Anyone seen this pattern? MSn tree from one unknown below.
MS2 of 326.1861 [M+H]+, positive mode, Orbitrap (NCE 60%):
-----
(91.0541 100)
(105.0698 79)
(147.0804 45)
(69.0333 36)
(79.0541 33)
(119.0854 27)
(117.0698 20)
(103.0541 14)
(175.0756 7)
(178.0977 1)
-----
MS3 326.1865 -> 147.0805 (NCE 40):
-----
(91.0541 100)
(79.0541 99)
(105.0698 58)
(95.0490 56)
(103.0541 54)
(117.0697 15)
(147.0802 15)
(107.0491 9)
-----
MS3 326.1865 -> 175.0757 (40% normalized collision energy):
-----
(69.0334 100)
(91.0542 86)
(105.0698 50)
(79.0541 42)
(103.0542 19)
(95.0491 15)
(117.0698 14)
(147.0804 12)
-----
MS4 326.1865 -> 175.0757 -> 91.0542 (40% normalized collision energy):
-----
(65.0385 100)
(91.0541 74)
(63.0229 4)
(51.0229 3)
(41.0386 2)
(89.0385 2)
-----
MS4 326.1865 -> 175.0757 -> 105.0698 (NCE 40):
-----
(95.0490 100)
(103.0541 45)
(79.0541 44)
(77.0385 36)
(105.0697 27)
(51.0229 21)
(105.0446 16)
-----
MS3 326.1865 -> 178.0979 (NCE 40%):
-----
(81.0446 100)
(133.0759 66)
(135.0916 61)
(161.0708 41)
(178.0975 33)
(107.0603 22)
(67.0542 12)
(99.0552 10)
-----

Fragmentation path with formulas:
C19H24N3O2+ -(C9H13N3O)-> C10H11O+
C19H24N3O2+ -(C8H13N3)-> C11H11O2+ -(C4H4O2)-> C7H7+
C19H24N3O2+ -(C8H13N3)-> C11H11O2+ -(C3H2O2)-> C8H9+
C19H24N3O2+ -(C10H12O)-> C9H12N3O+
formula	C19H23N3O2
smiles	O=C(c1cc(C2CC2)oc1C1CC1)N1CCCC(c2ccn[nH]2)C1
